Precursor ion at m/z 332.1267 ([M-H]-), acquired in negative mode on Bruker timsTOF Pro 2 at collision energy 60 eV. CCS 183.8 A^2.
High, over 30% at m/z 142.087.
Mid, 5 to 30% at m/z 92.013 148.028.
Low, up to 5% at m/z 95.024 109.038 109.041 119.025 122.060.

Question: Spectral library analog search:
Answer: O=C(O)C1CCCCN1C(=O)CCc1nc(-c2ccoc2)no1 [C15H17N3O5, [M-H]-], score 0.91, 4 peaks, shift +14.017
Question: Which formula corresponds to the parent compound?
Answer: C16H19N3O5
Question: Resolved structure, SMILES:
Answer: C1(C(=O)O)CC(C)CN(C(=O)CCc2nc(-c3ccoc3)no2)C1
